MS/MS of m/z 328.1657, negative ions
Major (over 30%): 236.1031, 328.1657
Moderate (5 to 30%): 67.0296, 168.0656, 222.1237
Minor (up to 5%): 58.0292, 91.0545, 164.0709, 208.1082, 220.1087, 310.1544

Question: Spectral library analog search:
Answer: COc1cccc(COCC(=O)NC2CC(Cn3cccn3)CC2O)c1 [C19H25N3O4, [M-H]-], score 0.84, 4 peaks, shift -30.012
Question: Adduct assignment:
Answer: [M-H]-
Question: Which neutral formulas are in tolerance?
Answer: C15H27ClF3NO (-1.1 ppm), C11H20FN9O2 (+1.8 ppm), C18H26ClF2N (+2.4 ppm), C18H23N3O3 (-2.9 ppm), C16H22F3N3O (+4.5 ppm); 16 CHNOPSFCl formulas within 5 ppm
Question: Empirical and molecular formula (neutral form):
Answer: C18H23N3O3
Question: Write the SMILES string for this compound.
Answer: O=C(COCc1ccccc1)NC1CC(Cn2ccnc2)CC1O
Question: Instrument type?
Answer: Orbitrap ID-X
Question: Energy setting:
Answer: NCE 20
